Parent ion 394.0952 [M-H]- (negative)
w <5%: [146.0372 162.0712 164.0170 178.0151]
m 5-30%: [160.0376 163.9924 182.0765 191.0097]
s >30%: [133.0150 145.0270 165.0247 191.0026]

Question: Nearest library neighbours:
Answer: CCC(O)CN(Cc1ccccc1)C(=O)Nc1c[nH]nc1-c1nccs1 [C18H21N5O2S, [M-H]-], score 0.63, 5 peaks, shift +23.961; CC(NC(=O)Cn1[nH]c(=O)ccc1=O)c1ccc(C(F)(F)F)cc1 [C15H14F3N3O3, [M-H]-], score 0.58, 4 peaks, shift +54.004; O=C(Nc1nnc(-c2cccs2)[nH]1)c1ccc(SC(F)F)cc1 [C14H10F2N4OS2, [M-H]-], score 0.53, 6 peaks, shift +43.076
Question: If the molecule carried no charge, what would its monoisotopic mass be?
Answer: 395.1028
Question: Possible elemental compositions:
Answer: C17H16F3N5OS (-0.7 ppm), C14H22F5NO2S2 (+3.2 ppm), C12H14ClF4N9 (+7.1 ppm); 166 CHNOPSFCl formulas within 10 ppm
Question: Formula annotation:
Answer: C17H16F3N5OS
Question: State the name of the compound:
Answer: 1-methyl-3-[3-(1,3-thiazol-2-yl)-1H-pyrazol-4-yl]-1-{1-[3-(trifluoromethyl)phenyl]ethyl}urea
Question: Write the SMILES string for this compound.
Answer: CC(c1cccc(C(F)(F)F)c1)N(C)C(=O)Nc1c[nH]nc1-c1nccs1
Question: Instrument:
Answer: Bruker timsTOF Pro 2
Question: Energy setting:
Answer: 40 eV
Question: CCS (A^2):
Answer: 190.1
